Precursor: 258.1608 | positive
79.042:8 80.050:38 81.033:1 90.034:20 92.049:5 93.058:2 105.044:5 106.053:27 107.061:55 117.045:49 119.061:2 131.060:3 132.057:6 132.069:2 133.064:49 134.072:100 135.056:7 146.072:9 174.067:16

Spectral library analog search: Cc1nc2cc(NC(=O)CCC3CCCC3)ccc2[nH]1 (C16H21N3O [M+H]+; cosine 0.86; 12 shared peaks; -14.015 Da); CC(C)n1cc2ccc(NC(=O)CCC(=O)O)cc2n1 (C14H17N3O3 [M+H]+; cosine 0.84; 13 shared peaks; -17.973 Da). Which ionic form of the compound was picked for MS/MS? [M+H]+. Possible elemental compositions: C12H20FN3O2 (-1.7 ppm), C15H19N3O (+2.8 ppm), C14H24ClNO (-4.3 ppm), C10H19F4N3 (+7.8 ppm), C8H16FN9 (+8.8 ppm); 8 CHNOPSFCl formulas within 10 ppm. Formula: C15H19N3O. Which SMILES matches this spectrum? O=C(CC1CCCCC1)Nc1ccc2nc[nH]c2c1. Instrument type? Bruker timsTOF Pro 2. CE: 60 eV. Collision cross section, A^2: 173.1.
